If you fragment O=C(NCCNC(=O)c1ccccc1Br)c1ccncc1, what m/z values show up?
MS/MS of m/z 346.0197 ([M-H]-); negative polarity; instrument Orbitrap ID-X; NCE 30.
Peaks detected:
[41.998:69] CNO-
[78.918:100] Br-
[121.040:10] C6H5N2O-
[190.061:8] C9H8N3O2-
[197.955:3] C7H5BrNO-
[204.022:2]
[346.019:11] C15H13BrN3O2-
